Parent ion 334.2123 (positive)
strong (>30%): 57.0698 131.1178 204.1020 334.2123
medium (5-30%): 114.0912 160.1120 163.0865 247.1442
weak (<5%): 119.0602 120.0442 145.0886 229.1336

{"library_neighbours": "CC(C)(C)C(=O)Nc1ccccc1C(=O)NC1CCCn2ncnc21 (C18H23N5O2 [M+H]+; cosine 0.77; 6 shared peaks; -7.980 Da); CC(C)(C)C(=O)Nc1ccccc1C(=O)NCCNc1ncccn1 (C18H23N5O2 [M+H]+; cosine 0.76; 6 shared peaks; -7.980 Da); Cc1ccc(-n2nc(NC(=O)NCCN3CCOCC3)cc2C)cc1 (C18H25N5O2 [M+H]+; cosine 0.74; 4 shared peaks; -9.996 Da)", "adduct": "[M+H]+", "neutral_mass": "333.2052", "formula": "C18H27N3O3", "neutral_losses": "C4H9NO (morpholine) to 247.1442", "diagnostic_ions": "57.0698 = butyl cation", "smiles": "CC(C)(C)C(=O)Nc1ccccc1C(=O)NCCN1CCOCC1", "name": "2-[(2,2-dimethylpropanoyl)amino]-N-[2-(4-morpholinyl)ethyl]benzamide", "instrument": "Orbitrap ID-X", "collision_energy": "merged NCE 20/30/60"}
